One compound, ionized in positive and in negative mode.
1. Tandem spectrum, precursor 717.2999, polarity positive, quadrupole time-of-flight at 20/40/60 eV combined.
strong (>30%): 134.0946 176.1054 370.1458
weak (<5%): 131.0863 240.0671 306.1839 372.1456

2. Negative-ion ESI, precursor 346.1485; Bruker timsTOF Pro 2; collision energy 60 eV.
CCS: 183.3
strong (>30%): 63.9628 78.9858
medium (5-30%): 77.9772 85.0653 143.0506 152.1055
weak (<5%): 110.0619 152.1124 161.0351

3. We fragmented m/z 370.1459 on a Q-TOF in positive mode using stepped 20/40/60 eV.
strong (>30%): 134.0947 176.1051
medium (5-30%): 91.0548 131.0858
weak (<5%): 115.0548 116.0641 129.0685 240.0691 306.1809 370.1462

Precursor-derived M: 347.1553 from 717.2999 as [2M+Na]+; 347.1558 from 346.1485 as [M-H]-; 347.1567 from 370.1459 as [M+Na]+.
FORMULA: C19H25NO3S
FRAGMENTS: from the [M+Na]+ precursor, 176.1051 C9H15NNaO+, 134.0947 C7H13NNa+, 131.0858 C10H11+, 91.0548 C7H7+
SMILES: O=C(CS(=O)(=O)C1CCCc2ccccc21)NC(C1CC1)C1CC1
